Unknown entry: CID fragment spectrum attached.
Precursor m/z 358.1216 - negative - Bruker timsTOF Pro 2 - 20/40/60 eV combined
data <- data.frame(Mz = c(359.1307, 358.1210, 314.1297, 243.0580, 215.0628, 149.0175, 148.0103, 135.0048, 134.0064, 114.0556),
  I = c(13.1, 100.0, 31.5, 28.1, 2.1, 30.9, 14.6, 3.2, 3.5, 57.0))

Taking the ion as [M-H]-, the neutral mass is 358.1216 + 1.0073 = 359.1289 Da.
Candidate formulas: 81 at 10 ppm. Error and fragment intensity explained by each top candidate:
C11H18FN9O2S +0.2 ppm, 93%
C15H19F2N3O5 -1.1 ppm, 93%
C12H22N7O2PS -1.3 ppm, 93%
C18H21N3O3S -4.1 ppm, 93%
Although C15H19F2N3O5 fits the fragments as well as C18H21N3O3S does, the formula is C18H21N3O3S (-4.1 ppm, RDBE 10).
Identify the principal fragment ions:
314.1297 C17H20N3OS-, loss of carbon dioxide (CO2)
149.0175 C7H5N2S-, loss of C11H15NO3
148.0103 C7H4N2S-, loss of C11H16NO3
134.0064 C7H4NS-, loss of C11H16N2O3
114.0556 C5H8NO2-, loss of C13H12N2OS
Verdict: O=C(O)C1CCCN1C(=O)C1CCN(c2nc3ccccc3s2)CC1 (formula C18H21N3O3S).
